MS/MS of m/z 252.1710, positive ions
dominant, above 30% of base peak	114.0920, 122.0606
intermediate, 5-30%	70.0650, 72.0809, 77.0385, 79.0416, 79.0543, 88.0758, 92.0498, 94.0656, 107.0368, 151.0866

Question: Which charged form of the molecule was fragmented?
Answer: [M+H]+
Question: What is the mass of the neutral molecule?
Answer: 251.1634
Question: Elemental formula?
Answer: C13H21N3O2
Question: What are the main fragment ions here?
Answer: 122.0606 C7H8NO+, 114.0920 C6H12NO+, 88.0758 C4H10NO+, 77.0385 C6H5+, 72.0809 C4H10N+
Question: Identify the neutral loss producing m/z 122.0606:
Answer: C6H14N2O
Question: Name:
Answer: [(6-methoxypyridin-2-yl)methyl][(4-methylmorpholin-2-yl)methyl]amine
Question: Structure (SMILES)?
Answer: COc1cccc(CNCC2CN(C)CCO2)n1
Question: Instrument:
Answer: Bruker timsTOF Pro 2
Question: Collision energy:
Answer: 40 eV
Question: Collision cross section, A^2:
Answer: 152.4
